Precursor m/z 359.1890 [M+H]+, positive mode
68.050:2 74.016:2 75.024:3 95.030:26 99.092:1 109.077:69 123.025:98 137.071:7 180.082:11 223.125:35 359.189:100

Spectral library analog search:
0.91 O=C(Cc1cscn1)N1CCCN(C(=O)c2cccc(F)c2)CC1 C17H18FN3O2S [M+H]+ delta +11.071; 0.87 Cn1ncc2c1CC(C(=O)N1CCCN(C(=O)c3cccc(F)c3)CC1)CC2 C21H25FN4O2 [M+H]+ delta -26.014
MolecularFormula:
C19H23FN4O2
Calculated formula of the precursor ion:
C19H24FN4O2+
Neutral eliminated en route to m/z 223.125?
C7H8N2O
double_bond_equivalents:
10
Which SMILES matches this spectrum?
C1CCN(C(=O)Cc2c(C)n[nH]c2C)CCN1C(=O)c1ccc(F)cc1
Molecule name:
2-(3,5-dimethyl-1H-pyrazol-4-yl)-1-[4-(4-fluorobenzoyl)-1,4-diazepan-1-yl]ethan-1-one
Instrument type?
Bruker timsTOF Pro 2
Energy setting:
stepped 20/40/60 eV
Collision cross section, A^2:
185.3
